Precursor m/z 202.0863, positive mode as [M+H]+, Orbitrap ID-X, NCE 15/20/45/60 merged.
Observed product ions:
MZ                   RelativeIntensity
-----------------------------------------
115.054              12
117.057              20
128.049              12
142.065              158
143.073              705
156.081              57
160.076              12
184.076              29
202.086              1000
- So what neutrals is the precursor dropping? CH2O2 (formic acid (or H2O + CO)) to 156.081, C2H4O2 (acetic acid) to 142.065
- Suggest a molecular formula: C12H11NO2
- Structural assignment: O=C(O)CCc1ccc2cccnc2c1
- What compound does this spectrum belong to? 3-(quinolin-7-yl)propanoic acid
